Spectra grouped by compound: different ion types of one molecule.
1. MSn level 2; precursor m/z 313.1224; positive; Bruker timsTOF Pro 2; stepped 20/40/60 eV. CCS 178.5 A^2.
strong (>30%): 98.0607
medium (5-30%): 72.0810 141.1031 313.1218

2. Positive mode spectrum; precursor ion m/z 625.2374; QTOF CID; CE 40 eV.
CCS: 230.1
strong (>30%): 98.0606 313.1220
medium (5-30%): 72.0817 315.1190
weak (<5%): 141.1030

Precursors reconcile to 312.1151 from 313.1224 as [M+H]+; 312.1151 from 625.2374 as [2M+H]+.
1. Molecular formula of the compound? C14H20N2O4S
2. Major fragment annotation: from the [2M+H]+ precursor, 313.1220 C14H21N2O4S+; 141.1030 C7H13N2O+; 98.0606 C5H8NO+; 72.0817 C4H10N+
3. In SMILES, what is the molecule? O(CCNC(=O)N1CCCC1)c1ccc(S(C)(=O)=O)cc1
